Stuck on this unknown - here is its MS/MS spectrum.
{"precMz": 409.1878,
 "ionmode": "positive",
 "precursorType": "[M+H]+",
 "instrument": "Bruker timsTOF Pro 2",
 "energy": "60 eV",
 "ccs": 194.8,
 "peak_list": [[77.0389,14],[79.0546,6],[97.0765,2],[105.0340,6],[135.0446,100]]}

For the [M+H]+ case the neutral comes to 409.1878 - 1.0073 = 408.1805 Da.
Accurate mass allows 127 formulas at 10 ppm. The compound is C22H24N4O4 (+1.9 ppm, 13 rings plus double bonds).
Fragment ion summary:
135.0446 C8H7O2+, loss of C14H18N4O2; methylenedioxybenzyl or methoxybenzoyl
105.0340 C7H5O+, loss of C15H20N4O3
79.0546 C6H7+, loss of C16H18N4O4
77.0389 C6H5+, loss of C16H20N4O4; phenyl
Assign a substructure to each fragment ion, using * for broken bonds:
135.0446 *Cc1ccc2c(c1)OCO2
79.0546 *c1ccccc1*
77.0389 *c1ccccc1*
Formula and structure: C22H24N4O4; O=C1CN(C(=O)CN2CCN(Cc3ccc4c(c3)OCO4)CC2)c2ccccc2N1
